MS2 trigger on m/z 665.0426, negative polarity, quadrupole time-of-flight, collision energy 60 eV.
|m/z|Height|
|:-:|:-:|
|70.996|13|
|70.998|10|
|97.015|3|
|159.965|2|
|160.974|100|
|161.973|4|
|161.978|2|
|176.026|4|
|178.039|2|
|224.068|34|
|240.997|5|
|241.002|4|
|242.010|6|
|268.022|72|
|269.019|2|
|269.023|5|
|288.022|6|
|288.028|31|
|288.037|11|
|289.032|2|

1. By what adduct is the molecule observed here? [2M-H]-
2. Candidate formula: C11H12FN3O4S2
3. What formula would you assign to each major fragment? 288.028 C10H11FN3O2S2-
4. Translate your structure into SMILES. Cc1cc(S(=O)(=O)Nc2cnn(CCF)c2)sc1C(=O)O
